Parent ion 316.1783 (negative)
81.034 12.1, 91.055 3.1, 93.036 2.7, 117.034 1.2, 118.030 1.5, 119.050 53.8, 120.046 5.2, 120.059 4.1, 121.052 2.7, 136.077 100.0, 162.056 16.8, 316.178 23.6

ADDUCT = [M-H]-
NEUTRAL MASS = 317.1852
CANDIDATE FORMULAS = C16H23N5O2 (+1.3 ppm), C13H27ClF3N3 (+3.2 ppm), C14H28N3O3P (-3.9 ppm), C11H23F4N5O (+5.4 ppm), C13H27N5O2S (-9.4 ppm); 15 CHNOPSFCl formulas within 10 ppm
FORMULA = C16H23N5O2
FRAGMENTS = 162.056 C9H8NO2-, 136.077 C8H10NO-, 120.046 C7H6NO-, 119.050 C8H7O-, 91.055 C7H7-
SMILES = CC(NC(=O)Nc1ccn(CCN(C)C)n1)c1cccc(O)c1
INSTRUMENT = Bruker timsTOF Pro 2
COLLISION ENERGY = 20/40/60 eV combined
CCS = 196.8
